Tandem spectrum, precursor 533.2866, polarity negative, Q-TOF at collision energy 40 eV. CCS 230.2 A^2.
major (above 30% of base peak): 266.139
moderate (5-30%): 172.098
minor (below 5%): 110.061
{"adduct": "[2M-H]-", "neutral_mass": "267.1471", "formula": "C14H21NO4", "fragments": "266.139 C14H20NO4-; 172.098 C8H14NO3-; 110.061 C6H8NO-", "groups": "carboxylic acid; amide", "smiles": "O=C(C=C1CCC1)NCC(C(=O)O)C1CCOCC1"}
